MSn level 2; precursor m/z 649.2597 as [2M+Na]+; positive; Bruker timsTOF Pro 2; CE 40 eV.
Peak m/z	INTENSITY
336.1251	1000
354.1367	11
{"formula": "C15H23NO4S"}
